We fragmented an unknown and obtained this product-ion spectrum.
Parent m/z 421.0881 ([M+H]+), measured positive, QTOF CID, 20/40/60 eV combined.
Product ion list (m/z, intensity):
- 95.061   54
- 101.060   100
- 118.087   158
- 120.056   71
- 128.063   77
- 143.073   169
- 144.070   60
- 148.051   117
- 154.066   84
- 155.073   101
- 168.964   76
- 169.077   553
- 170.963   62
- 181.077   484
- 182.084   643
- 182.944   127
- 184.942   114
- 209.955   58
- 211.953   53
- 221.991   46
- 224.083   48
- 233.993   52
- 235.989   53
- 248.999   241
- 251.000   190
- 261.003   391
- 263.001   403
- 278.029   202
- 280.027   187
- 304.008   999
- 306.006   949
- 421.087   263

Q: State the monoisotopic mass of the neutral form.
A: 420.0797
Q: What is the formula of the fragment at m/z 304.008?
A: C13H11BrN3O+
Q: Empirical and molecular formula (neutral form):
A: C18H21BrN4O3
Q: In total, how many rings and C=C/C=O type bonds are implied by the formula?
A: 10
Q: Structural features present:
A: ester, methoxy, urea, benzene ring, imidazole, aryl bromide
Q: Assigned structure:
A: COC(=O)CCCNC(=O)N1CCc2[nH]cnc2C1c1ccc(Br)cc1
